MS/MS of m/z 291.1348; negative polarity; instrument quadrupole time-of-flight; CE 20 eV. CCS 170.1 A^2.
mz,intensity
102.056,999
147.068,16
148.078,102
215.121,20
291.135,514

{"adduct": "[M-H]-", "neutral_mass": "292.1423", "candidate_formulas": "C15H20N2O4 (-0.8 ppm), C16H21FN2S (+3.9 ppm), C6H19F3N8S (+5.2 ppm); 23 CHNOPSFCl formulas within 10 ppm", "formula": "C15H20N2O4", "smiles": "COC(=O)C(C)(C)NC(=O)Cc1ccc(NC(C)=O)cc1"}
